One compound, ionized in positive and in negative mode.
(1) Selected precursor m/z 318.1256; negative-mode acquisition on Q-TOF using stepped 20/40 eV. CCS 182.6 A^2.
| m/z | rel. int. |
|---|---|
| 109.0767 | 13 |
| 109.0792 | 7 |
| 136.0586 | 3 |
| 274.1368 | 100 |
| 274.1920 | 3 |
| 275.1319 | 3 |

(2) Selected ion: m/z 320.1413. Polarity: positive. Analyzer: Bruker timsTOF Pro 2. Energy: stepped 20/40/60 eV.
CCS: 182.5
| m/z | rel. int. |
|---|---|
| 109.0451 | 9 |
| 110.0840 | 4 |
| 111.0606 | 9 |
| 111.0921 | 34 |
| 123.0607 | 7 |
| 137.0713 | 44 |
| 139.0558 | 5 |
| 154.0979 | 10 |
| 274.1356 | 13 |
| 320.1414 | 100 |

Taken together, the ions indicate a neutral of 319.1329 from 318.1256 as [M-H]-, 319.1340 from 320.1413 as [M+H]+.
Q: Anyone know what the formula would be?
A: C16H18FN3O3
Q: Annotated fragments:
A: from the [M+H]+ precursor, 274.1356 C15H17FN3O+; 154.0979 C7H12N3O+; 137.0713 C7H9N2O+; 111.0921 C6H11N2+; 111.0606 C7H8F+
Q: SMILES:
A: Cn1nc(C)c(C(=O)NC(C(=O)O)c2ccc(F)c(C)c2)c1C
